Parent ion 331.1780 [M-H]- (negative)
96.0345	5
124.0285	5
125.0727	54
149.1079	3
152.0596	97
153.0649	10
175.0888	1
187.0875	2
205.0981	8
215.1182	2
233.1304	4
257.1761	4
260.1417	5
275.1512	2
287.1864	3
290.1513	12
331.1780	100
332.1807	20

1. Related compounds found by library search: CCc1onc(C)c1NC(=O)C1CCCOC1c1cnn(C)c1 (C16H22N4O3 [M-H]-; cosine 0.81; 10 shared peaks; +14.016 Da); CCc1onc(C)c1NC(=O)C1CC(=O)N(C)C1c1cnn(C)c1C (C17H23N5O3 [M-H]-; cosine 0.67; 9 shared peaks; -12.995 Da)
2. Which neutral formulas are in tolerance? C17H24N4O3 (+1.3 ppm), C14H25FN4O4 (-2.1 ppm), C11H26F2N4O5 (-5.6 ppm), C17H24F4N2 (-6.9 ppm), C15H23F3N4O (+8.7 ppm); 26 CHNOPSFCl formulas within 10 ppm
3. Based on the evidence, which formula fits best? C17H24N4O3
4. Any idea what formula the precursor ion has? C17H23N4O3-
5. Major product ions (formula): 290.1513 C15H20N3O3-, 152.0596 C7H8N2O2-, 125.0727 C6H9N2O-
6. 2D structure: CCc1onc(C)c1NC(=O)C1CCOC1c1c(C)nn(C)c1C
7. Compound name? (2S,3S)-N-(5-ethyl-3-methyl-1,2-oxazol-4-yl)-2-(1,3,5-trimethyl-1H-pyrazol-4-yl)oxolane-3-carboxamide
8. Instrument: Bruker timsTOF Pro 2
9. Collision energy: 20 eV
10. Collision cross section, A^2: 181.8
